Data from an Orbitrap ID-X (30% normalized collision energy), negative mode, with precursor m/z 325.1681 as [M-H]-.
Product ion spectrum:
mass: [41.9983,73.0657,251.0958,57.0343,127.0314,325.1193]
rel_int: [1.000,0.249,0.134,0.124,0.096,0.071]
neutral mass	326.1754
precursor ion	C15H22FN4O3-
diagnostic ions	41.9983 = cyanate
formula	C15H23FN4O3
groups	carbamate, pyrimidine, aryl fluoride
smiles	Cc1nc(N(C)CC2CN(C(=O)OC(C)(C)C)C2)[nH]c(=O)c1F
